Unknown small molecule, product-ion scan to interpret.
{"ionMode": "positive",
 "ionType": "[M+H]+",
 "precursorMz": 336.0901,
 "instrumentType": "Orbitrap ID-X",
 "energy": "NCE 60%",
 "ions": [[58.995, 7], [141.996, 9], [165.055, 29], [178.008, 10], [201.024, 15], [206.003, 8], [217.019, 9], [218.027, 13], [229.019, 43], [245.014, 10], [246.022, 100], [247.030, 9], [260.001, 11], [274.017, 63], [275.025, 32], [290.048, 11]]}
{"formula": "C16H17NO5S", "smiles": "CCOC(=O)c1nc(C)sc1C(=O)c1ccc(OC)c(OC)c1"}
